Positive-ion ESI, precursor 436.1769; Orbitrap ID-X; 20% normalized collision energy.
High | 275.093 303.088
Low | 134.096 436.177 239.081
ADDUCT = [M+H]+
FORMULA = C26H21N5O2
PRECURSOR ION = C26H22N5O2+
FRAGMENTS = 303.088 C17H11N4O2+; 275.093 C16H11N4O+; 134.096 C9H12N+
SMILES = O=C(Cn1ncn2nc(-c3cccc4ccccc34)cc2c1=O)N1CCCc2ccccc21
